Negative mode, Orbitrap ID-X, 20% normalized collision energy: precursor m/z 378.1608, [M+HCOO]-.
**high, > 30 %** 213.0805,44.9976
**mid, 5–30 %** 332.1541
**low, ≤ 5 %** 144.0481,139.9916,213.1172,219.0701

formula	C16H23N5OS
fragments	332.1541 C16H22N5OS-; 213.0805 C8H13N4OS-
smiles	Cc1ccc(CNn2cnnc2SCC(=O)NC(C)(C)C)cc1
